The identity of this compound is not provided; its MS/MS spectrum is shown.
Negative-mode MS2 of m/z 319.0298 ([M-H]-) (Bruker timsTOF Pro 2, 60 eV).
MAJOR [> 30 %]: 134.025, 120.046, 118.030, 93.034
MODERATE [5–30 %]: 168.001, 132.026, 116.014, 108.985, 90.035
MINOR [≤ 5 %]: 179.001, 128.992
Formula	C15H10ClFN2O3
Smiles	O=C(Cn1c(=O)oc2ccccc21)Nc1ccc(Cl)cc1F
